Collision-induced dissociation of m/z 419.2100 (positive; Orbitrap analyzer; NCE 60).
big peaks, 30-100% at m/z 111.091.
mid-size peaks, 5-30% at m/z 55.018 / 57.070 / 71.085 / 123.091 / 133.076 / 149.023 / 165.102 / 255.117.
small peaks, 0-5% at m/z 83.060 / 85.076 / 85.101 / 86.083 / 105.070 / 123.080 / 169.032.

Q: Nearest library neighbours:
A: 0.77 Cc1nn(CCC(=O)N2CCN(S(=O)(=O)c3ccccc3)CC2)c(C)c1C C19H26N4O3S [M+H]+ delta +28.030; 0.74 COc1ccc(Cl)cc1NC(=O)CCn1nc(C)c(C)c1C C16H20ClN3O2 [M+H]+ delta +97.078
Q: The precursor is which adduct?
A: [M+H]+
Q: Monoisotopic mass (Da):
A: 418.2039
Q: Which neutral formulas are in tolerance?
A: C21H30N4O3S (-2.7 ppm), C17H32F2O9 (+3.1 ppm), C17H26N10OS (+3.7 ppm); 60 CHNOPSFCl formulas within 5 ppm
Q: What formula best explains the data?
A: C21H30N4O3S
Q: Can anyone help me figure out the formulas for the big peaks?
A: 165.102 C9H13N2O+, 111.091 C6H11N2+, 55.018 C3H3O+
Q: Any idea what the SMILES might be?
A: Cc1ccc(S(=O)(=O)N2CCN(C(=O)CCn3nc(C)c(C)c3C)CC2)cc1C
